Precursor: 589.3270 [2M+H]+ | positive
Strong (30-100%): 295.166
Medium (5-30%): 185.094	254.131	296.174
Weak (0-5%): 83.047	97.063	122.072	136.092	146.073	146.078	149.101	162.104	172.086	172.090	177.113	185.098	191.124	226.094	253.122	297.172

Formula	C16H18N6
Fragments	295.166 C16H19N6+; 253.122 C13H13N6+; 185.094 C11H11N3+; 146.073 C8H8N3+
Name	5-[3-(4-cyclopropyl-4H-1,2,4-triazol-3-yl)piperidin-1-yl]pyridine-2-carbonitrile
Smiles	N#Cc1ccc(N2CCCC(c3nncn3C3CC3)C2)cn1
Instrument	Bruker timsTOF Pro 2
Collision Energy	60 eV
Ccs	226.5
